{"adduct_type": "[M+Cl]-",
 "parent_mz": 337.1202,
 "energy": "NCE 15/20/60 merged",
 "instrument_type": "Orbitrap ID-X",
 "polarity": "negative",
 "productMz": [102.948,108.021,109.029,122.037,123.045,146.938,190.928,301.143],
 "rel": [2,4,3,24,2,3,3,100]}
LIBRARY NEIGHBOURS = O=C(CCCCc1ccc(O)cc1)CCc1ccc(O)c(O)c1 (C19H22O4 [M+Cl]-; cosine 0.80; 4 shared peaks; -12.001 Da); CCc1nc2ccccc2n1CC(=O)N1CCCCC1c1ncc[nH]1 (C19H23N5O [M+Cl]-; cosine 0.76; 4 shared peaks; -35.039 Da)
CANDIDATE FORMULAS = C13H22F4O3 (+1.0 ppm), C8H20F2N6O4 (-2.0 ppm), C9H21F3N6S (+2.5 ppm), C18H22O4 (-3.3 ppm), C16H21F3O2 (+4.7 ppm); 13 CHNOPSFCl formulas within 5 ppm
FORMULA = C18H22O4
CLASS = Lignans, neolignans and related compounds > Dibenzylbutane lignans
NP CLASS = Shikimates and Phenylpropanoids / Lignans
SMILES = Oc1ccc(CC(C)C(C)Cc2ccc(O)c(O)c2)cc1O
NAME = Masoprocol
MAIN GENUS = Larrea
